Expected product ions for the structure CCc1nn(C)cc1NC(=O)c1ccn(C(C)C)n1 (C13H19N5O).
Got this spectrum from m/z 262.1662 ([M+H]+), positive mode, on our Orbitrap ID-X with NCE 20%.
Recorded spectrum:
(262.1660, 100) / (244.1557, 7) / (155.0814, 64) / (137.0708, 36) / (95.0240, 3)
